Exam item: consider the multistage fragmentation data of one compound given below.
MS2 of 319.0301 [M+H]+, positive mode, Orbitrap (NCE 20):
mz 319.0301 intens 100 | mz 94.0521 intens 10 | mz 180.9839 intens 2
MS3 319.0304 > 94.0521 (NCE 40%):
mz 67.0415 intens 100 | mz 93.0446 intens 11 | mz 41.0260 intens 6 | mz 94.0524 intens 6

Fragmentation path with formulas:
C15H12ClN2O2S+ -(C10H6ClO2S)-> C5H6N2+
{"formula": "C15H11ClN2O2S", "smiles": "O=S(=O)(Nc1cccnc1)c1ccc(Cl)c2ccccc12"}
